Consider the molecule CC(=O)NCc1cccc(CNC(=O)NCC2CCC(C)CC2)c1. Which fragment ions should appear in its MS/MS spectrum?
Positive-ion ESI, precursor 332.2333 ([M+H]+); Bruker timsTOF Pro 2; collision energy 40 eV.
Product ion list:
m/z	Intensity	annotation
69.070	11	C5H9+
105.070	3	C8H9+
109.102	6	C8H13+
111.117	9	C8H15+
120.081	100	C8H10N+
121.065	3	C8H9O+
126.128	4	C8H16N+
128.144	6	C8H18N+
162.092	45	C10H12NO+
